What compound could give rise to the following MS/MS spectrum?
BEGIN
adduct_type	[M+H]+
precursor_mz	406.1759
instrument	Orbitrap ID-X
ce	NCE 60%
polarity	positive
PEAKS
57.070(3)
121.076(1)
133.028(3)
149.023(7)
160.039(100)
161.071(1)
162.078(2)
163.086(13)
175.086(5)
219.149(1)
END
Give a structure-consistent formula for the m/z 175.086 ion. C10H11N2O+. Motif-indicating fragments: 57.070 = butyl cation. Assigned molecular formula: C23H23N3O4. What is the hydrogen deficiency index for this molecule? 14. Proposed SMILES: CC(C)CN1C(=O)CCc2cc(NC(=O)CN3C(=O)c4ccccc4C3=O)ccc21.
